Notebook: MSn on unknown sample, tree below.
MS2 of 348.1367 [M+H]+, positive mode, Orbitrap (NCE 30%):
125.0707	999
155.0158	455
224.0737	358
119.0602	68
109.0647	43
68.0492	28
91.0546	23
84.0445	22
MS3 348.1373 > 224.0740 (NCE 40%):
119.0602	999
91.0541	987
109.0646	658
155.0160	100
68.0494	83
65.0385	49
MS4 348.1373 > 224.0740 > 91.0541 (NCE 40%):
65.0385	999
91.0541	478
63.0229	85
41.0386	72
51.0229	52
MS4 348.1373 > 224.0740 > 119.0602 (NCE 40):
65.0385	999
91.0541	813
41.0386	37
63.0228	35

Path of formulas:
C17H22N3O3S+ -(C6H8N2O)-> C11H14NO2S+ -(C4H7NO2S)-> C7H7+
Deduce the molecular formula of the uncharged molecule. C17H21N3O3S
Identified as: 2,4-dimethyl-6-{[1-(4-methylbenzenesulfonyl)pyrrolidin-3-yl]oxy}pyrimidine
Proposed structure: Cc1ccc(S(=O)(=O)N2CCC(Oc3cc(C)nc(C)n3)C2)cc1
